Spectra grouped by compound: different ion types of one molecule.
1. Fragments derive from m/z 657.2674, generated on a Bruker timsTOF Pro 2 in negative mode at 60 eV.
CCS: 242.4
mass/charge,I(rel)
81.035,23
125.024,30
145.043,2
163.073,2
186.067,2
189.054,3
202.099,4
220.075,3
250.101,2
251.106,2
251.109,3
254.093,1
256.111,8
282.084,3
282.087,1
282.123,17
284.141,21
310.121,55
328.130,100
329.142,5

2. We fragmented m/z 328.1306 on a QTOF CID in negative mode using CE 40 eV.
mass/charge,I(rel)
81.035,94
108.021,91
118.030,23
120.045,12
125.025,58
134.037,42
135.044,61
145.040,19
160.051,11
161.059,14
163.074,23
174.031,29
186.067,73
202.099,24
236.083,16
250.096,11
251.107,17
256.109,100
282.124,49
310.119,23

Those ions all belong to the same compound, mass 329.1373 from 657.2674 as [2M-H]-, 329.1379 from 328.1306 as [M-H]-.
Question: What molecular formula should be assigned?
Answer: C17H19N3O4
Question: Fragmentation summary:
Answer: from the [2M-H]- precursor, 328.130 C17H18N3O4-, 310.121 C17H16N3O3-, 284.141 C16H18N3O2-, 125.024 C6H5O3-, 81.035 C5H5O-
Question: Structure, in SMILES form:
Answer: COc1ccc(Cn2nccc2NC(=O)C2CCC2C(=O)O)cc1
